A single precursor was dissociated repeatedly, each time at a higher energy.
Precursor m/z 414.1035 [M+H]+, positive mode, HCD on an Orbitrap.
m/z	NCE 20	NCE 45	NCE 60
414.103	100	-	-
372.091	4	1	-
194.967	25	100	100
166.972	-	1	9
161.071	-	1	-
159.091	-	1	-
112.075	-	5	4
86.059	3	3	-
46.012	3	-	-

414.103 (C21H21ClN3O2S+) dominates at low energy and 194.967 (C9H4ClOS+) at high energy.
Fragments	194.967 C9H4ClOS+
Formula	C21H20ClN3O2S
Smiles	CC(=O)N1CCN(c2ccccc2NC(=O)c2sc3ccccc3c2Cl)CC1
Name	N-[2-(4-acetyl-1-piperazinyl)phenyl]-3-chloro-1-benzothiophene-2-carboxamide
